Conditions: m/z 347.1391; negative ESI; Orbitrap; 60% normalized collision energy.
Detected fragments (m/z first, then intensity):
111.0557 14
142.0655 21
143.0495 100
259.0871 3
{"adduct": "[M-H]-", "formula": "C21H20N2O3", "fragments": "143.0495 C10H7O-", "smiles": "N(N=Cc1cccc(OCC)c1)C(=O)COc1ccc2ccccc2c1", "name": "N'-(3-ethoxybenzylidene)-2-(2-naphthyloxy)acetohydrazide"}
